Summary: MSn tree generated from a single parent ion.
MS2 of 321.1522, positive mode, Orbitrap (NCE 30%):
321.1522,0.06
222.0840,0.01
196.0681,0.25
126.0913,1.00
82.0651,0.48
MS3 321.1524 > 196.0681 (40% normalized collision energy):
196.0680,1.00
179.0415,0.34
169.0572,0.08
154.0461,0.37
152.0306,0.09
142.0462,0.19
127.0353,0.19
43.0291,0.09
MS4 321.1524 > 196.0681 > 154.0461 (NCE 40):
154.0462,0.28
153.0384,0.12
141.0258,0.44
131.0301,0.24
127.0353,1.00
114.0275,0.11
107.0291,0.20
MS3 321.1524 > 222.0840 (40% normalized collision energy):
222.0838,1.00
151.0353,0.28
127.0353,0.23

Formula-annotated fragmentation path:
C16H19F2N4O+ -(C7H11NO)-> C9H8F2N3+ -(CH2N2)-> C8H6F2N+
C16H19F2N4O+ -(C5H9NO)-> C11H10F2N3+
Q: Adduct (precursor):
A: [M+H]+
Q: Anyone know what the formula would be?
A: C16H18F2N4O
Q: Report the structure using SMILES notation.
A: O=C(CCC1CCNC1)Nc1cc(-c2cc(F)cc(F)c2)[nH]n1
